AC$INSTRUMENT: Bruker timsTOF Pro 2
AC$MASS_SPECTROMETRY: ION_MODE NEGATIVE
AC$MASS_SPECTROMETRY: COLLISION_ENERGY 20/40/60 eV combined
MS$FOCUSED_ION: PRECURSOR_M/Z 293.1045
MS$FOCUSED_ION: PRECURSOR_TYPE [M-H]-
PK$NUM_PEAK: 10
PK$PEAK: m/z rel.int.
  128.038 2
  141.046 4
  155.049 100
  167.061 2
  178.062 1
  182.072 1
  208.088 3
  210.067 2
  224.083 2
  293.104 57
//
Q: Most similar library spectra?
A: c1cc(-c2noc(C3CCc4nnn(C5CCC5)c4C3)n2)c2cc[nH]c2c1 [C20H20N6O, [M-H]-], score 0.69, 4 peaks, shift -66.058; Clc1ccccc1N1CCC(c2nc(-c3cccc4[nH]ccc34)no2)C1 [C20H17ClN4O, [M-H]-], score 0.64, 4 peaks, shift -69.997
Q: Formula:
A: C16H14N4O2
Q: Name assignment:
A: 5-{5-[(3,5-dimethyl-1,2-oxazol-4-yl)methyl]-1,2,4-oxadiazol-3-yl}-1H-indole
Q: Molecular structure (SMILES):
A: Cc1noc(C)c1Cc1nc(-c2ccc3[nH]ccc3c2)no1
